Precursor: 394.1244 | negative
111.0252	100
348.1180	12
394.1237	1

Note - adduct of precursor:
[M+HCOO]-
Which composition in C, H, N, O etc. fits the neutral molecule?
C17H20FN3O2S
Losses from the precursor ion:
CH2O2 (formic acid from the adduct) to 348.1180
Top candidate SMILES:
CC(COc1cccc(F)c1)NC(=O)NC(c1nccs1)C1CC1
Which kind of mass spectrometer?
Bruker timsTOF Pro 2
Which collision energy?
20 eV
CCS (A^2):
196.5
